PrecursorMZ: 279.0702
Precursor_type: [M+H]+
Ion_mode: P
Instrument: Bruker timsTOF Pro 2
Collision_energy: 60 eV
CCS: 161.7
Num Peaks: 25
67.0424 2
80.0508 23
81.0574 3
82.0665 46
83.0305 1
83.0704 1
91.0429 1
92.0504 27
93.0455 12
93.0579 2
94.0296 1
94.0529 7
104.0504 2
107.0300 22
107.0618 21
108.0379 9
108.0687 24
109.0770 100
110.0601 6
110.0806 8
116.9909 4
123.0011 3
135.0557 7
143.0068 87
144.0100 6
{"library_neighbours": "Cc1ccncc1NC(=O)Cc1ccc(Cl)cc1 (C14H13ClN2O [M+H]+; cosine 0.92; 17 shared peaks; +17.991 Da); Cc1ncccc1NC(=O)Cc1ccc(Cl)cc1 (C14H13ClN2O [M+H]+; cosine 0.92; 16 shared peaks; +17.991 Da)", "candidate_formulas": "C6H14Cl2F2N6 (+1.5 ppm), C14H12ClFN2O (+2.5 ppm), C9H18ClF2O3P (-7.5 ppm); 43 CHNOPSFCl formulas within 10 ppm", "formula": "C14H12ClFN2O", "precursor_ion": "C14H13ClFN2O+", "smiles": "Cc1ncccc1NC(=O)Cc1cccc(Cl)c1F"}
